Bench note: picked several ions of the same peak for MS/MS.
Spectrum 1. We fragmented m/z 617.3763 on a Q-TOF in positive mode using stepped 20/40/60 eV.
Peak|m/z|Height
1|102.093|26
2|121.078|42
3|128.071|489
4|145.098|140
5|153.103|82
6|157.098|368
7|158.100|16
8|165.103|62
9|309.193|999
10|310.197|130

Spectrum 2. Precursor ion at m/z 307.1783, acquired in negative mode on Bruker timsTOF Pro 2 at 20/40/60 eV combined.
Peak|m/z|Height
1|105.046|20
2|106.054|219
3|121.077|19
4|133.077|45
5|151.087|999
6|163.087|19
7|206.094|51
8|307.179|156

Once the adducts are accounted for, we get 308.1845 from 617.3763 as [2M+H]+, 308.1856 from 307.1783 as [M-H]-.
Q: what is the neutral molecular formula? C15H24N4O3. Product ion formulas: from the [2M+H]+ precursor, 309.193 C15H25N4O3+, 157.098 C7H13N2O2+, 153.103 C8H13N2O+, 145.098 C6H13N2O2+, 128.071 C6H10NO2+. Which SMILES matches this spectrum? O=C(NCC1CCCOC1c1cn[nH]c1)N1CCCC1CO.
